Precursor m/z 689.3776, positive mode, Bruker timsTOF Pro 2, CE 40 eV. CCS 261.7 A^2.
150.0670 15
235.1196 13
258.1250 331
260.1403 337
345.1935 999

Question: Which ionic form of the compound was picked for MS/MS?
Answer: [2M+H]+
Question: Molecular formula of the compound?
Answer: C18H24N4O3
Question: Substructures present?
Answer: tertiary amine, pyridine, morpholine
Question: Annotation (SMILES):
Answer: O=c1[nH]cc(CN2CCOCC2)cc1-c1noc(C2CCCCC2)n1
